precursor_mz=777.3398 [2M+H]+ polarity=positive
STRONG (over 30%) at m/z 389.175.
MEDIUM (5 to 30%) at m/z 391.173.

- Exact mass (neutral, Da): 388.1666
- Neutral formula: C20H25ClN4O2
- Instrument: Bruker timsTOF Pro 2
- Collision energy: 60 eV
- CCS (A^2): 273.3
